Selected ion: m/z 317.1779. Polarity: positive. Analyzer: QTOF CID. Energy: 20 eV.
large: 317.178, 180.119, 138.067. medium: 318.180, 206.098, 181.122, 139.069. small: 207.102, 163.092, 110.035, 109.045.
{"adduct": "[M+H]+", "formula": "C17H21FN4O", "smiles": "CCn1cc(NC(=O)N2CCCC2Cc2ccc(F)cc2)cn1"}
